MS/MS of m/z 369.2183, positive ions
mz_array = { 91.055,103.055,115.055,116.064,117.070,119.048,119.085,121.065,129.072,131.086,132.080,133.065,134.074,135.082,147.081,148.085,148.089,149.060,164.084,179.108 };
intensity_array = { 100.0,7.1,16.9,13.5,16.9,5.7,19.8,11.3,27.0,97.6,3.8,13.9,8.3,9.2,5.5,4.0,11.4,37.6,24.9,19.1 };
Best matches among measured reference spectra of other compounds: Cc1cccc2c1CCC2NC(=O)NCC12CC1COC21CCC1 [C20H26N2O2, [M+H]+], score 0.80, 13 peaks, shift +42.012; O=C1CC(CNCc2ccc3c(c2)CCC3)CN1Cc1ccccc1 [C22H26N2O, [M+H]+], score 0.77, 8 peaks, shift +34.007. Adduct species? [M+H]+. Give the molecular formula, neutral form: C22H28N2O3. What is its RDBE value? 10. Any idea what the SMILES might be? COc1ccc(C(C)NC(=O)N2CCc3ccccc3CC2)c(C)c1OC. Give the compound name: N-[1-(3,4-dimethoxy-2-methylphenyl)ethyl]-2,3,4,5-tetrahydro-1H-3-benzazepine-3-carboxamide. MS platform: Bruker timsTOF Pro 2. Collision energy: 60 eV. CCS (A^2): 274.5.
